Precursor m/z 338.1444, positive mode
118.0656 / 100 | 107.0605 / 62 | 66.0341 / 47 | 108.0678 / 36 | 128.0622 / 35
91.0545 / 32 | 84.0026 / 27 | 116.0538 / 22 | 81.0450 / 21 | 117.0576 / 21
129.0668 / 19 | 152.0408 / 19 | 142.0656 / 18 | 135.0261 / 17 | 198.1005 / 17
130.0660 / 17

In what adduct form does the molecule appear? [M+H]+. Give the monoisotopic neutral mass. 337.1361. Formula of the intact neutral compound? C18H19N5S. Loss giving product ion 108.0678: C12H12N3S. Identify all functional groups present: benzene ring; pyrimidine. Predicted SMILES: C=CCn1c(Sc2cc(C)nc(C)n2)nnc1-c1ccc(C)cc1. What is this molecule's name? 2,4-dimethyl-6-{[5-(4-methylphenyl)-4-(prop-2-en-1-yl)-4H-1,2,4-triazol-3-yl]sulfanyl}pyrimidine. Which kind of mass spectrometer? Bruker timsTOF Pro 2. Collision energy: 60 eV. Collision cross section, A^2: 183.4.
